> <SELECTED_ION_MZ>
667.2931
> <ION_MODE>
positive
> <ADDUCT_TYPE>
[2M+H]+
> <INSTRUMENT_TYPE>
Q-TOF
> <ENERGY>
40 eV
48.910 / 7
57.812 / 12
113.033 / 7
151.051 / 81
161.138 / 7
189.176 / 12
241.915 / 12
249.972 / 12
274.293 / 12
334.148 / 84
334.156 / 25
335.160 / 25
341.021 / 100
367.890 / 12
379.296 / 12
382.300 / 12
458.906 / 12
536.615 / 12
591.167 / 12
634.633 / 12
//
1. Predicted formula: C15H19N5O4
2. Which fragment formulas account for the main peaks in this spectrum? 151.051 C7H7N2O2+
3. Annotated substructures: amide, pyrazole
4. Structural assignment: C1(NC(=O)c2cnn3c2OCCC3)COCC1Oc1cnn(C)c1
